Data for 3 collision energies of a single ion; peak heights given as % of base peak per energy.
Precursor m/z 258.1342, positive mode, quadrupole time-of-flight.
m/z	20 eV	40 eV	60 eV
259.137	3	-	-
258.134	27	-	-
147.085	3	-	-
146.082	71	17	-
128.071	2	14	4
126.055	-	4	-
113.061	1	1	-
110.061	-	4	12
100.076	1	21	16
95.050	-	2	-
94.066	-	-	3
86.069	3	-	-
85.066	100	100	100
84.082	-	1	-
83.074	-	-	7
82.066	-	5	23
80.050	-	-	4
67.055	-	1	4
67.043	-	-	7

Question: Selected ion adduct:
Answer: [M+H]+
Question: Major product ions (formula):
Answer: 146.082 C6H12NO3+; 128.071 C6H10NO2+; 110.061 C6H8NO+; 100.076 C5H10NO+; 85.066 C5H9O+; 82.066 C5H8N+
Question: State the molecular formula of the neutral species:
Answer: C12H19NO5
Question: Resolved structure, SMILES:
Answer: CC1(C(=O)N2CCCC(O)(C(=O)O)C2)CCCO1
